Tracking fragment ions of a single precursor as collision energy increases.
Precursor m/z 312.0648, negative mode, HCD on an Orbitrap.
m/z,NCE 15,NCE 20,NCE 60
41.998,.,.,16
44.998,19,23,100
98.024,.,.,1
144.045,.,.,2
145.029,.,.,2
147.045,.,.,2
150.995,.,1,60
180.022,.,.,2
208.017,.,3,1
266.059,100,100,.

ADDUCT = [M+HCOO]-
FRAGMENTS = 266.059 C13H13ClNO3-; 150.995 C8H4ClO-; 41.998 CNO-
FORMULA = C13H14ClNO3
SMILES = CC(C)(O)CNC(=O)c1ccc(Cl)c2occc12
NAME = 7-chloro-N-(2-hydroxy-2-methylpropyl)-1-benzofuran-4-carboxamide
